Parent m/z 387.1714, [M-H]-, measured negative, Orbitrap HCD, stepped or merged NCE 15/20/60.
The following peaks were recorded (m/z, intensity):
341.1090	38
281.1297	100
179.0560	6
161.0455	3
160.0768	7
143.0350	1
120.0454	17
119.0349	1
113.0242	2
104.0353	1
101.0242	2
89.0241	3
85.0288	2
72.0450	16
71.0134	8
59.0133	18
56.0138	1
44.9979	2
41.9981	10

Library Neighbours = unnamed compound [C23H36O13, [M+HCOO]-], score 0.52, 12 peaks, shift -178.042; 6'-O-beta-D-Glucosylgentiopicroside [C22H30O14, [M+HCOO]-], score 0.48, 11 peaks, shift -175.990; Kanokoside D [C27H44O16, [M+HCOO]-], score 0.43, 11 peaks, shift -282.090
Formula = C24H24N2O3
Smiles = CN(Cc1ccc(O)cc1)C(=O)CC(NC(=O)c1ccccc1)c1ccccc1
